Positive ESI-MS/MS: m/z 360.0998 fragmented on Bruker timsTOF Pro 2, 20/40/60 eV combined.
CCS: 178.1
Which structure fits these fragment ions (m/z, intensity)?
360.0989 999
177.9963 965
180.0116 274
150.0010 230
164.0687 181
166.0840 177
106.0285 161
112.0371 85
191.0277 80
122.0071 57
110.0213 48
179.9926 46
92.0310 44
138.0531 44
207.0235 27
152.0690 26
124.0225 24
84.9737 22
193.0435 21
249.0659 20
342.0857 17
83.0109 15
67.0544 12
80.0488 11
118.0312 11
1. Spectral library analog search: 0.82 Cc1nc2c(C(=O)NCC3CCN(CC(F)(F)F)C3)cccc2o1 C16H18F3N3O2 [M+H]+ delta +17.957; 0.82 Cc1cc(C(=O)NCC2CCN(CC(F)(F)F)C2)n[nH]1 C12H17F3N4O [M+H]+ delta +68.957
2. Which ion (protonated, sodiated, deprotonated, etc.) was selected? [M+H]+
3. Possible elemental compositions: C21H9N7 (+1.6 ppm), C7H18ClF4N7OS (+2.0 ppm), C15H16F3N3O2S (+2.8 ppm), C15H14ClN7O2 (+7.7 ppm); 108 CHNOPSFCl formulas within 10 ppm
4. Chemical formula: C15H16F3N3O2S
5. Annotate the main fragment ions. 191.0277 C9H7N2OS+, 180.0116 C8H6NO2S+, 177.9963 C8H4NO2S+, 166.0840 C7H11F3N+, 164.0687 C7H9F3N+, 150.0010 C7H4NOS+, 112.0371 C3H5F3N+, 106.0285 C6H4NO+
6. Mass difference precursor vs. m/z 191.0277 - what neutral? C6H10F3NO
7. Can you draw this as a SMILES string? O=C(NCC1CCN(CC(F)(F)F)C1)c1csc(-c2ccoc2)n1
